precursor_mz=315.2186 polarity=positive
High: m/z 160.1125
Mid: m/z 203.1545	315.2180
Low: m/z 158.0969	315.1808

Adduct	[M+H]+
Candidate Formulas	C18H26N4O (+2.1 ppm), C8H27FN10S (-3.7 ppm), C17H31ClN2O (-3.7 ppm), C17H30O5 (+6.4 ppm); 13 CHNOPSFCl formulas within 10 ppm
Formula	C18H26N4O
Groups	tertiary amine; aniline nitrogen; benzene ring; piperidine
Smiles	CC(C)c1nnc(CN(C)C2CCCN(c3ccccc3)C2)o1
Name	N-methyl-1-phenyl-N-{[5-(propan-2-yl)-1,3,4-oxadiazol-2-yl]methyl}piperidin-3-amine
Instrument	Bruker timsTOF Pro 2
Collision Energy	20 eV
Ccs	175.2
